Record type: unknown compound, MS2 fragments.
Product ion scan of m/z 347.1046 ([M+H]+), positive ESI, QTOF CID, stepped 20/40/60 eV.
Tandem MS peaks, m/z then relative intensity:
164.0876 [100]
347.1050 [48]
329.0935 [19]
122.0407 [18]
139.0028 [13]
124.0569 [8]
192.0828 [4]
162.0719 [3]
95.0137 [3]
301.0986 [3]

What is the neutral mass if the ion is [M+H]+? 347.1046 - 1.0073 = 346.0973 Da.
Elemental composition C17H15FN2O5 (+2.4 ppm, RDBE 11), picked from 97 formulas within 10 ppm.
Subformula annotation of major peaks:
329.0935 C17H14FN2O4+, loss of water (H2O)
192.0828 C11H11FNO+, loss of C6H5NO4
164.0876 C10H11FN+, loss of C7H5NO5
162.0719 C10H9FN+, loss of C7H7NO5
139.0028 C6H3O4+, loss of C11H13FN2O
124.0569 C7H7FN+, loss of C10H9NO5
122.0407 C7H5FN+, loss of C10H11NO5
Cleaved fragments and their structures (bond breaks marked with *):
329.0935 *C(=O)c1ccc(C(=O)NC2CCCN(c3ccccc3F)C2=O)o1
192.0828 *C1CCCN(c2ccccc2F)C1=O
139.0028 *C(=O)c1ccc(C(=O)O)o1
124.0569 *CN(*)c1ccccc1F
Confirmed: O=C(O)c1ccc(C(=O)NC2CCCN(c3ccccc3F)C2=O)o1 (C17H15FN2O5).
